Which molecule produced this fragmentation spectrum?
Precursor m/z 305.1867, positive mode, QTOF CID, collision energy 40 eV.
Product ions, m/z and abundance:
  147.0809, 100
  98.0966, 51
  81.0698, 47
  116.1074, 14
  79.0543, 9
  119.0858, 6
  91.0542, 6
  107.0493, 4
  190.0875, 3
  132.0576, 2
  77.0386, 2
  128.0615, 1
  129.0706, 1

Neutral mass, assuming [M+H]+: 305.1867 - 1.0073 = 304.1794 Da.
Formula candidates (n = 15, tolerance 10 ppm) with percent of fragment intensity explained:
C10H24N8OS +0.1 ppm, 58%
C17H24N2O3 +2.4 ppm, 99%
C11H25N6O2P +5.8 ppm, 58%
C10H21FN8O2 +7.5 ppm, 59%
C12H22F2N6O -9.5 ppm, 58%
Most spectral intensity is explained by C17H24N2O3; it sits at +2.4 ppm with RDBE 7.
With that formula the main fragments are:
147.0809 C10H11O+, loss of C7H14N2O2
119.0858 C9H11+, loss of C8H14N2O3
116.1074 C6H14NO+, loss of C11H11NO2
98.0966 C6H12N+, loss of C11H13NO3
91.0542 C7H7+, loss of C10H18N2O3; benzyl/tropylium
81.0698 C6H9+, loss of C11H16N2O3
79.0543 C6H7+, loss of C11H18N2O3
Formula C17H24N2O3 - structure O=C(NCCc1ccc2c(c1)CCO2)NCC1CCCC1O.
Stereochemistry: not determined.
